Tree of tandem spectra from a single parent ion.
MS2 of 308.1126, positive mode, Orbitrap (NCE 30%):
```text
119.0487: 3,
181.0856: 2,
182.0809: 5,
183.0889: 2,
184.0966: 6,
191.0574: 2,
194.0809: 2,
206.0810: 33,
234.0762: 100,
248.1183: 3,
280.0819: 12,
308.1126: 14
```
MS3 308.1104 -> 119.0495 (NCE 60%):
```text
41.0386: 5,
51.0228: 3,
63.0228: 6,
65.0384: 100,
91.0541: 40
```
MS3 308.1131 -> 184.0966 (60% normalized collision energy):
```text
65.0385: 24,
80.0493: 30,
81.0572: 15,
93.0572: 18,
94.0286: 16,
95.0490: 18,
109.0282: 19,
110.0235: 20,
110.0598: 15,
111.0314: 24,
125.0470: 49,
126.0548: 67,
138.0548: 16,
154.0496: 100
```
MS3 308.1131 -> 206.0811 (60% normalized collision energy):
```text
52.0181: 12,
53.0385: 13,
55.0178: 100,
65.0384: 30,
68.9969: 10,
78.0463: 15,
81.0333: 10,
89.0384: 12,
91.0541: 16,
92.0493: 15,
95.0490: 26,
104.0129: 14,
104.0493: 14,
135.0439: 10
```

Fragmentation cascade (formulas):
C15H18NO6+ -(C7H11NO5)-> C8H7O+
C15H18NO6+ -(C4H6O3)-> C11H12NO3+
Question: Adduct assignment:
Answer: [M+H]+
Question: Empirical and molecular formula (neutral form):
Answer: C15H17NO6
Question: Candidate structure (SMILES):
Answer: o1nc(-c2c(OC)cc(OC)cc2OC)cc1C(=O)OCC
